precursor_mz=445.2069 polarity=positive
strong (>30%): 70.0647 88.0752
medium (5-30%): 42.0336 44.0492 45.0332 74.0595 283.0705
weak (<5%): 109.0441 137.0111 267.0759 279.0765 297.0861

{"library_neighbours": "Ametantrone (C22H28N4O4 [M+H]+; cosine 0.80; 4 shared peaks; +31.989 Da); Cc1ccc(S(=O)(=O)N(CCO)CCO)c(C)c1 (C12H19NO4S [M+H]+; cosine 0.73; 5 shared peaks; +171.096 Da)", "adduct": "[M+H]+", "candidate_formulas": "C16H33ClN4O8 (+2.1 ppm), C22H28N4O6 (-2.8 ppm), C17H32Cl2F2N6O (+3.0 ppm), C22H34ClFN2O2S (-3.9 ppm); 79 CHNOPSFCl formulas within 5 ppm", "formula": "C22H28N4O6", "fragments": "88.0752 C4H10NO+, 70.0647 C4H8N+, 44.0492 C2H6N+", "name": "mitoxantrone", "smiles": "O=C1c2c(O)ccc(O)c2C(=O)c2c(NCCNCCO)ccc(NCCNCCO)c21", "instrument": "Orbitrap ID-X", "collision_energy": "60% (normalized)"}
